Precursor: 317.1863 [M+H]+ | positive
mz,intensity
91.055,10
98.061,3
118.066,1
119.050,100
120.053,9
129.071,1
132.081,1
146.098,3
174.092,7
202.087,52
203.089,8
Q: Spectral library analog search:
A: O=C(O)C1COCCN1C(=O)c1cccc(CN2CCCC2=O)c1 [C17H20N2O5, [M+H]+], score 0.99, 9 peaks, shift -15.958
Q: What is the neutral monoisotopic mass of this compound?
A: 316.1787
Q: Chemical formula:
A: C18H24N2O3
Q: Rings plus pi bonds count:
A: 8
Q: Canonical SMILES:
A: CC1CN(C(=O)c2cccc(CN3CCCC3=O)c2)CCCO1
Q: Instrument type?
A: Bruker timsTOF Pro 2
Q: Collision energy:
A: 40 eV
Q: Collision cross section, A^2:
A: 174.6
